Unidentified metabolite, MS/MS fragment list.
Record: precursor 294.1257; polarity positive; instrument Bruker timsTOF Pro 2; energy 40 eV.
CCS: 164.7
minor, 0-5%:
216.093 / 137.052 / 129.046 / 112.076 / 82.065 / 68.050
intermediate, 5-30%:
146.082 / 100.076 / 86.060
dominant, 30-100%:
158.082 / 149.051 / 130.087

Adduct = [M+H]+
Neutral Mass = 293.1176
Formula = C14H16FN3O3
Rdbe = 8
Smiles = COC(=O)C1CC(O)CN1Cc1nc2c(F)cccc2[nH]1
